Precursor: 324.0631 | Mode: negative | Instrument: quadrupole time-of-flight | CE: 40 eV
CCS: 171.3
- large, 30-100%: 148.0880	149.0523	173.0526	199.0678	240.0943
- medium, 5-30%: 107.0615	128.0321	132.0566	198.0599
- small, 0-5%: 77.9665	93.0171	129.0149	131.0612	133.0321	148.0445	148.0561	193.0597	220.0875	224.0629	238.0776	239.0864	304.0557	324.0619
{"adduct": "[M-H]-", "formula": "C14H13F2N3O2S", "fragments": "304.0557 C14H11FN3O2S-, 148.0880 C8H10N3-, 132.0566 C7H6N3-, 107.0615 C6H7N2-, 77.9665 NO2S-", "groups": "sulfonamide, benzene ring, pyrimidine, aryl fluoride", "smiles": "Cc1nc(NS(=O)(=O)c2cc(F)ccc2F)cc(C2CC2)n1"}
